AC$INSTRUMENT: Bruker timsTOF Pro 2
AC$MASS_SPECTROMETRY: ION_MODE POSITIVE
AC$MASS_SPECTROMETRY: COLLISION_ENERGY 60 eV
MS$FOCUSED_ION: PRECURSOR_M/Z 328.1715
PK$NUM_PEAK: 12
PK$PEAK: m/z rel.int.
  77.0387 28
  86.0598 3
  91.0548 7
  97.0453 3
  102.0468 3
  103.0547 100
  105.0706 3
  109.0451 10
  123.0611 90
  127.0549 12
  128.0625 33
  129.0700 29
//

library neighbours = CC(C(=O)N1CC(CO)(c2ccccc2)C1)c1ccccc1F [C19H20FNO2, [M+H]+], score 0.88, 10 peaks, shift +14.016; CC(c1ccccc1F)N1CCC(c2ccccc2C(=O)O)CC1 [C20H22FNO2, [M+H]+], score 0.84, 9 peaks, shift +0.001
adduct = [M+H]+
candidate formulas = C14H28Cl2FN3 (-0.6 ppm), C20H22FNO2 (+2.3 ppm), C20H25NOS (-4.5 ppm), C14H24F3NO4 (-4.6 ppm), C11H26ClN5O4 (-9.5 ppm); 32 CHNOPSFCl formulas within 10 ppm
formula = C20H22FNO2
fragments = 128.0625 C10H8+, 123.0611 C8H8F+, 103.0547 C8H7+
diagnostic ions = 109.0451 = fluorobenzyl, 91.0548 = benzyl/tropylium, 77.0387 = phenyl
rdbe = 10
smiles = CC(CC(=O)N1CC(O)CC1c1ccccc1)c1ccc(F)cc1
